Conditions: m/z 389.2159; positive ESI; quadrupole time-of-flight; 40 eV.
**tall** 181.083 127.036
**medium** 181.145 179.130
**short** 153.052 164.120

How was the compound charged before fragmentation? [M+H]+
Which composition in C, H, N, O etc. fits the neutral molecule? C21H26F2N4O
SMILES: c1c(F)cc(F)cc1C1(C(=O)N2CCC(c3n[nH]c(CC)n3)CC2)CCCC1
